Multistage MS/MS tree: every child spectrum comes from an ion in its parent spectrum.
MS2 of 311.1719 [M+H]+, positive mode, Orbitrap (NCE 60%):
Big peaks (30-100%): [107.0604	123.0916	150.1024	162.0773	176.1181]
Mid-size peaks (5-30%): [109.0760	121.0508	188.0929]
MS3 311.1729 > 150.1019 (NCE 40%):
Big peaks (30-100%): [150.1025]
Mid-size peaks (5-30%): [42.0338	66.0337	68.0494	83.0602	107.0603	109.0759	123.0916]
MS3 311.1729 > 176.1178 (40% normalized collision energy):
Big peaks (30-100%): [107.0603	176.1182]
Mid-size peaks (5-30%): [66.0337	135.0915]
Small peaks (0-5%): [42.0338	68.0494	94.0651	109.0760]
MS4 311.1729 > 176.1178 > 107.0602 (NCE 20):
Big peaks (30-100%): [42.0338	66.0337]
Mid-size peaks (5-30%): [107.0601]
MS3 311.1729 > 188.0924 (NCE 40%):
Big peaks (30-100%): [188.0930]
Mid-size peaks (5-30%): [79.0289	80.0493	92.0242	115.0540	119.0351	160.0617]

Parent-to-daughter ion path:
C15H19N8+ -(C7H7N5)-> C8H12N3+
C15H19N8+ -(C5H5N5)-> C10H14N3+ -(C4H7N)-> C6H7N2+
C15H19N8+ -(C6H9N3)-> C9H10N5+
FORMULA: C15H18N8
SMILES: Cc1cc(N2CCN(c3ccc4nncn4n3)CC2)nc(C)n1
